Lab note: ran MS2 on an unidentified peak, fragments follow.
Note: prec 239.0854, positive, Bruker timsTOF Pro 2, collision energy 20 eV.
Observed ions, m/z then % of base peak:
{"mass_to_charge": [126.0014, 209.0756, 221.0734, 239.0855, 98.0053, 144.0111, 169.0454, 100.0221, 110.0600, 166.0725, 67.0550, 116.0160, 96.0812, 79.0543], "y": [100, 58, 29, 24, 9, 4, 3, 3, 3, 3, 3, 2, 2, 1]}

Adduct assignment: [M+H-CH3OH]+. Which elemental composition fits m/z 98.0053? C4H4NS+. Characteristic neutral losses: H2O (water) to 221.0734, CH2O (formaldehyde) to 209.0756. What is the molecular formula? C12H18N2O3S. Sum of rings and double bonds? 5. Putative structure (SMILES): COC1(CO)CCCN(C(=O)c2cc(C)sn2)C1.
